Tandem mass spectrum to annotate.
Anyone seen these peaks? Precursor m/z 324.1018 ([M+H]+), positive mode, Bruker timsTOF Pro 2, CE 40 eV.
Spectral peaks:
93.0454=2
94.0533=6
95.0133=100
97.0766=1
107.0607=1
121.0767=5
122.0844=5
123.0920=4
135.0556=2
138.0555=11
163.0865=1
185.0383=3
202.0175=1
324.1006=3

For [M+H]+ the neutral molecule weighs 324.1018 - 1.0073 = 323.0945.
Elemental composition C14H17N3O4S (+1.7 ppm, RDBE 8), picked from 63 formulas within 10 ppm.
Proposed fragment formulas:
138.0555 C7H8NO2+, loss of C7H10N2O2S
123.0920 C7H11N2+, loss of C7H7NO4S
122.0844 C7H10N2+, loss of C7H8NO4S
121.0767 C7H9N2+, loss of C7H9NO4S
95.0133 C5H3O2+, loss of C9H15N3O2S
94.0533 C5H6N2+, loss of C9H12NO4S
Structural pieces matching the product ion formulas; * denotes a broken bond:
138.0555 *CCN(*)C(=O)c1ccco1
123.0920 *CC(*)c1cnn(CC)c1
122.0844 *CC(*)c1cnn(CC)c1
121.0767 *CC(*)c1cnn(CC)c1
Best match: CCn1cc(C2CS(=O)(=O)CCN2C(=O)c2ccco2)cn1 [C14H17N3O4S]
